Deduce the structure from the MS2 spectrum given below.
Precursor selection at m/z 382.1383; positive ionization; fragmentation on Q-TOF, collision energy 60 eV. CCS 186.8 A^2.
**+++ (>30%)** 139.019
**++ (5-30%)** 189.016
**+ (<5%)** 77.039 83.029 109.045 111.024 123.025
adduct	[M+H]+
precursor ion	C18H19F3N3O3+
formula	C18H18F3N3O3
smiles	CCc1nnc(C23CCC2CCN3C(=O)c2ccc(OC(F)F)cc2F)o1
